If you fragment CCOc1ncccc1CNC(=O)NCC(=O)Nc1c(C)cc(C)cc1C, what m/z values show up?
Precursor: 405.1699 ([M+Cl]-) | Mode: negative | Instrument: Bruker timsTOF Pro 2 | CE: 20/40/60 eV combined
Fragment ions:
93.033 7 C6H5O-
134.096 9 C9H12N-
191.119 100 C11H15N2O-
234.086 25 C11H12N3O3-
234.091 15
234.098 11
339.072 5
369.195 12 C20H25N4O3-
